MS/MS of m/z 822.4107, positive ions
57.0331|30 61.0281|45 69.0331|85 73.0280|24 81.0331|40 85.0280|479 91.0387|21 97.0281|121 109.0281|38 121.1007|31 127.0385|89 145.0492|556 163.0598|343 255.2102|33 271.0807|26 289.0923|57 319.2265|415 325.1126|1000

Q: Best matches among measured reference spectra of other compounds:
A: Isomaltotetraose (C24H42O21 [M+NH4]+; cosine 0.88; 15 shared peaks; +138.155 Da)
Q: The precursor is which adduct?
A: [M+NH4]+
Q: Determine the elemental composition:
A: C38H60O18
Q: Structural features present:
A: carboxylic acid, alcohol, glycoside
Q: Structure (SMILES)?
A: C=C1CC23CCC4C(C)(C(=O)O)CCCC4(C)C2CCC1(OC1OC(CO)C(O)C(OC2OC(CO)C(O)C(O)C2O)C1OC1OC(CO)C(O)C(O)C1O)C3
Q: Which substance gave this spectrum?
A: Rebaudioside B
Q: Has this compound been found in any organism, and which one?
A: Stevia rebaudiana
Q: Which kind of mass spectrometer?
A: Orbitrap ID-X
Q: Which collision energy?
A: stepped or merged NCE 15/20/60
